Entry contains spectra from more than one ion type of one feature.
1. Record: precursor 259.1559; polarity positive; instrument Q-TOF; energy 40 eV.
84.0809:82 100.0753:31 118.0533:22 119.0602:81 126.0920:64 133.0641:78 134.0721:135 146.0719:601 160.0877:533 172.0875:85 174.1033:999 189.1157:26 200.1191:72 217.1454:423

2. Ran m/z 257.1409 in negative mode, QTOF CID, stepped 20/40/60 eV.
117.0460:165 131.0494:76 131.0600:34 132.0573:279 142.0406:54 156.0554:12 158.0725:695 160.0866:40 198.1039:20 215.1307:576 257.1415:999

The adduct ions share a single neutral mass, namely 258.1486 from 259.1559 as [M+H]+, 258.1482 from 257.1409 as [M-H]-.
Formula: C14H18N4O. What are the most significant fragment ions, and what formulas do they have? from the [M-H]- precursor, 215.1307 C12H15N4-; 158.0725 C9H8N3-; 142.0406 C8H4N3-; 132.0573 C7H6N3-; 117.0460 C7H5N2-. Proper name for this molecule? 1-[4-(1H-1,3-benzodiazol-2-yl)-1,4-diazepan-1-yl]ethan-1-one. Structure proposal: CC(=O)N1CCCN(c2nc3ccccc3[nH]2)CC1.
